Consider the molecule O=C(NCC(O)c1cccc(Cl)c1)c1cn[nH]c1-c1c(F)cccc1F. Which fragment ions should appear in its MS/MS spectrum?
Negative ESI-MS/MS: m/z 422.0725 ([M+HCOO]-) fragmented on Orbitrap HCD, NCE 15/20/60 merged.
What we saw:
Minor (below 5%): 186.047 214.041 201.034
Intermediate (5-30%): 202.041 216.057
Dominant (above 30% of base peak): 376.067 179.042
